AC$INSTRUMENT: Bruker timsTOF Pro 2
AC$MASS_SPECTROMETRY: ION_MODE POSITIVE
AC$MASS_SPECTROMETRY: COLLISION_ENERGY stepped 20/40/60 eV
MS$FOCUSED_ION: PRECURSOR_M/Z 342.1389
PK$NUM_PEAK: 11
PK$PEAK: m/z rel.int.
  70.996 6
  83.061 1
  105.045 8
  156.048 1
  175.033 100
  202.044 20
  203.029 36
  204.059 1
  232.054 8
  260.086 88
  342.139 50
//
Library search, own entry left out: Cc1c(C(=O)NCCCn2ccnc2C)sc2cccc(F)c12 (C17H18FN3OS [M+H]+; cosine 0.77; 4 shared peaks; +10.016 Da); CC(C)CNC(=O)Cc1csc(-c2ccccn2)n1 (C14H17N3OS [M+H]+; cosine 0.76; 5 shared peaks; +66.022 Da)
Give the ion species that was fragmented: [M+H]+
Which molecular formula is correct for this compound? C17H19N5OS
Which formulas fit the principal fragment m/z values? 260.086 C13H14N3OS+; 232.054 C11H10N3OS+; 203.029 C10H7N2OS+; 202.044 C10H8N3S+; 175.033 C9H7N2S+
Give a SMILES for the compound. Cc1nccn1CCCNC(=O)Cc1csc(-c2ccccn2)n1
What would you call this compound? N-[3-(2-methyl-1H-imidazol-1-yl)propyl]-2-[2-(pyridin-2-yl)-1,3-thiazol-4-yl]acetamide
